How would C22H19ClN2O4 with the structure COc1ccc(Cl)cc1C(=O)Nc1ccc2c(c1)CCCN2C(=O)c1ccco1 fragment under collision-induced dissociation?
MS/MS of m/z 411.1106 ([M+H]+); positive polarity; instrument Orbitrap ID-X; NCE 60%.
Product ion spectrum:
{(95.012, 9)[C5H3O2+]  (95.049, 2)  (113.015, 3)[C6H6Cl+]  (125.986, 4)[C6H3ClO+]  (129.010, 3)[C6H6ClO+]  (139.005, 5)  (147.091, 6)[C9H11N2+]  (169.005, 100)[C8H6ClO2+]}
